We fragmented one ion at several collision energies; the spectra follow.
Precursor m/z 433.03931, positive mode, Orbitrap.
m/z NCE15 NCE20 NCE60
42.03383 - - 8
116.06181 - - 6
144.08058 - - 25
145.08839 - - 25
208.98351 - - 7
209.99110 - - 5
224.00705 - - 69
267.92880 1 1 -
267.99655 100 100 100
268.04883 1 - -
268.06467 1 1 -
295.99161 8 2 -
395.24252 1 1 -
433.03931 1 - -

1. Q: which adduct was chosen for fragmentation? [M+H]+
2. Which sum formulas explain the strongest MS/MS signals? 267.99655 C11H11BrNO2+, 224.00705 C10H11BrN+, 145.08839 C10H11N+, 144.08058 C10H10N+
3. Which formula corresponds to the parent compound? C19H17BrN2O5
4. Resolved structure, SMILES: COC(=O)N1CCc2ccc(Br)cc2C1C(=O)Nc1ccc2c(c1)OCO2
